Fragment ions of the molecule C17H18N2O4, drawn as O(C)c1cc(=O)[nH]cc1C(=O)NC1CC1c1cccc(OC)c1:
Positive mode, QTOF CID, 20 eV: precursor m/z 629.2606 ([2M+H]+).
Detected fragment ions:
147.0794  9% <C10H11O+>
169.0597  3% <C7H9N2O3+>
315.1347  100% <C17H19N2O4+>
CCS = 241.2
